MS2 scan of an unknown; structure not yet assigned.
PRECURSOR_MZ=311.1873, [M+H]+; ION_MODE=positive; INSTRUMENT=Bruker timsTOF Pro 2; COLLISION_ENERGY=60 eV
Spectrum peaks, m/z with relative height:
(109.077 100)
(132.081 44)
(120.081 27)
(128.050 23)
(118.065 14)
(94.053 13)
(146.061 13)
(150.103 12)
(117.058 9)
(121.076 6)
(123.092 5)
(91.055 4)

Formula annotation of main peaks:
132.081 C9H10N+; 120.081 C8H10N+; 109.077 C6H9N2+
Note: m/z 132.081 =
C9H10N+
Formula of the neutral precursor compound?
C18H22N4O
Anyone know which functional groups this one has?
amide, tertiary amine, benzene ring, imidazole
What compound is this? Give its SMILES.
Cn1cnc2c1CCN(CCC(=O)N1CCc3ccccc31)C2
